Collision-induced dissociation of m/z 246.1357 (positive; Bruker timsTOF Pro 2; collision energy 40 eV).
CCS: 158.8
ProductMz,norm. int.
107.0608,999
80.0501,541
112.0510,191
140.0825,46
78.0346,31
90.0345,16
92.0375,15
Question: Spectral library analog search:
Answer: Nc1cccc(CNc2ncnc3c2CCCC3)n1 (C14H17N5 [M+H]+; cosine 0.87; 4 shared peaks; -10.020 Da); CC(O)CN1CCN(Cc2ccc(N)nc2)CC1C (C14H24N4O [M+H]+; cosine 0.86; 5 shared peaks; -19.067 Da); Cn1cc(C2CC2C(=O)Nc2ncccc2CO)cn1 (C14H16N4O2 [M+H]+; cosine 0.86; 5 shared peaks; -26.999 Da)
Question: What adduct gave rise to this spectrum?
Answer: [M+H]+
Question: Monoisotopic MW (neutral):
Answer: 245.1277
Question: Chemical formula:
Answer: C12H15N5O
Question: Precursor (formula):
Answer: C12H16N5O+
Question: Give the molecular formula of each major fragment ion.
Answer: 140.0825 C6H10N3O+, 112.0510 C4H6N3O+, 107.0608 C6H7N2+, 80.0501 C5H6N+, 78.0346 C5H4N+
Question: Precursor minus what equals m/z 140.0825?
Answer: C6H6N2
Question: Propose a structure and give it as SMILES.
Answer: CCOc1cc(NCc2cccnc2N)ncn1
